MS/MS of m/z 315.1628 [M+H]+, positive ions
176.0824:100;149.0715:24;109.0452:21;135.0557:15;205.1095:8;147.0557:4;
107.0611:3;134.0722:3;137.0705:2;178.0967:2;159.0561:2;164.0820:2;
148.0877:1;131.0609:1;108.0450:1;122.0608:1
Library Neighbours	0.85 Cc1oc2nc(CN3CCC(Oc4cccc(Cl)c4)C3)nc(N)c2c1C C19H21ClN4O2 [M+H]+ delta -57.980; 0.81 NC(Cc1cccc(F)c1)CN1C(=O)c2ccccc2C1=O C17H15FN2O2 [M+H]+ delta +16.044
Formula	C17H19FN4O
Precursor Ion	C17H20FN4O+
Rdbe	10
Groups	tertiary amine, benzene ring, furan, pyrimidine, aryl fluoride
Smiles	Cc1oc2nc(CN(C)Cc3cccc(F)c3)nc(N)c2c1C
Instrument	Bruker timsTOF Pro 2
Collision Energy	40 eV
Ccs	175.5
